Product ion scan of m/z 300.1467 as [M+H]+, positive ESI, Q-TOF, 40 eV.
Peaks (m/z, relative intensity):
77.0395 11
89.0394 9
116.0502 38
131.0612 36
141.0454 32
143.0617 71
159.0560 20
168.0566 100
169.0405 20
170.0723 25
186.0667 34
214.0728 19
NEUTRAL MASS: 299.1382
FRAGMENTS: 214.0728 C10H8N5O+, 77.0395 C6H5+
DIAGNOSTIC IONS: 77.0395 = phenyl
FORMULA: C15H17N5O2
RDBE: 10
GROUPS: alcohol, benzene ring, pyrimidine
SMILES: c1(-n2nnc3c(=O)n(CC(O)C(C)C)cnc32)ccccc1
NAME: 6-(2-hydroxy-3-methylbutyl)-3-phenyl-3H,6H,7H-[1,2,3]triazolo[4,5-d]pyrimidin-7-one
